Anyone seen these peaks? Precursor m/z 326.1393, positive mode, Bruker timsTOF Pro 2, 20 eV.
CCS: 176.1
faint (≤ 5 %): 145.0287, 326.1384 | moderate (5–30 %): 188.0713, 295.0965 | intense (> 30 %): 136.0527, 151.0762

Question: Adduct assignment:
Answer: [M+H]+
Question: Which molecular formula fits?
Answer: C19H19NO4
Question: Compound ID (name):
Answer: N-[(2,3-dimethoxyphenyl)methyl]-N-methyl-1-benzofuran-2-carboxamide
Question: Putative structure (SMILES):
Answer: COc1cccc(CN(C)C(=O)c2cc3ccccc3o2)c1OC
